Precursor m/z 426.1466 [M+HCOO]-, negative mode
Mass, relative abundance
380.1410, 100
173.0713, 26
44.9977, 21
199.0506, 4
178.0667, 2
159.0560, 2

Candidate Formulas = C21H20FN3O3 (-1.2 ppm), C16H23N5O4S (+3.5 ppm), C9H23F3N7O4P (-4.5 ppm), C14H25FN3O6P (+5.0 ppm); 47 CHNOPSFCl formulas within 5 ppm
Formula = C21H20FN3O3
Fragments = 380.1410 C21H19FN3O3-, 199.0506 C11H7N2O2-, 173.0713 C10H9N2O-
Neutral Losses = CH2O2 (formic acid from the adduct) to 380.1410
Smiles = C(=O)(Cn1c(C)nc2ccccc2c1=O)NC1CCc2cc(F)c(OC)cc21
Instrument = Orbitrap ID-X
Collision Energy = 20% (normalized)
